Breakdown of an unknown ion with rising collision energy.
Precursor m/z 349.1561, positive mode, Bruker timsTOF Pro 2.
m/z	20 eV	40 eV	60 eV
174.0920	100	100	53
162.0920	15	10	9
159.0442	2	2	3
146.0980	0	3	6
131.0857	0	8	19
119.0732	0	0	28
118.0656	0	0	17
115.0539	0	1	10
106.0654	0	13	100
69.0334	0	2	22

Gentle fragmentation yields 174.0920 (C11H12NO+) as the main ion, while stronger fragmentation makes 106.0654 (C7H8N+) the main ion.
Selected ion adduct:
[M+H]+
Formula:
C21H20N2O3
Top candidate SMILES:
c1cc(CNC(=O)C2=Cc3ccccc3OC2)ccc1N1CCCC1=O
